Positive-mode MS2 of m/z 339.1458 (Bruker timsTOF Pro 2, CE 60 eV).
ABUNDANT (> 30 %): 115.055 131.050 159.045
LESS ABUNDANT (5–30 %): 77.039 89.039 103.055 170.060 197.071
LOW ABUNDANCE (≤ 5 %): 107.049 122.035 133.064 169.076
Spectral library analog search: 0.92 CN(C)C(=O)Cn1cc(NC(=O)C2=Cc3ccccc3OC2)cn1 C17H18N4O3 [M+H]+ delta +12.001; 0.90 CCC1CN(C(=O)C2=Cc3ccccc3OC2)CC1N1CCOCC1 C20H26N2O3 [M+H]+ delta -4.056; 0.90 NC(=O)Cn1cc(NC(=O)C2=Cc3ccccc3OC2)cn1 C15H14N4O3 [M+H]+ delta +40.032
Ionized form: [M+H]+
Candidate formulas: C12H24Cl2N6O (-1.0 ppm), C18H18N4O3 (+1.9 ppm), C13H24FN2O5P (-6.4 ppm), C14H14N10O (+9.8 ppm); 54 CHNOPSFCl formulas within 10 ppm
Suggest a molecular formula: C18H18N4O3
Which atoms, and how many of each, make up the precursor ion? C18H19N4O3+
Annotate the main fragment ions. 159.045 C10H7O2+, 131.050 C9H7O+, 115.055 C9H7+, 103.055 C8H7+, 77.039 C6H5+
To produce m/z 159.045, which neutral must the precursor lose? C8H12N4O
Write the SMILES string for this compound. O=C(Cn1cc(NC(=O)C2=Cc3ccccc3OC2)cn1)NC1CC1
